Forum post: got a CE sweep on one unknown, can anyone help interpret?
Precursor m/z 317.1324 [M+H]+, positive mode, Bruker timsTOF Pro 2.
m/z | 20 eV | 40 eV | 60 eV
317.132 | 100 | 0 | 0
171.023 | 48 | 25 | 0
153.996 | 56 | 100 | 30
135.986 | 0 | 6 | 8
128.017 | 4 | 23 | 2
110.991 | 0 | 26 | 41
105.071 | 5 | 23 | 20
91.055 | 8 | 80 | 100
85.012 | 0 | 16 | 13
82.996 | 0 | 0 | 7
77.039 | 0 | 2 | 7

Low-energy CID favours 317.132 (C17H21N2O2S+), whereas high-energy CID favours 91.055 (C7H7+).
Which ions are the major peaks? 153.996 C6H4NO2S+; 128.017 C5H6NOS+; 110.991 C5H3OS+; 91.055 C7H7+; 85.012 C4H5S+. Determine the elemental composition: C17H20N2O2S. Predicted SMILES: CC(C)(CNC(=O)c1cc(C(N)=O)cs1)Cc1ccccc1.
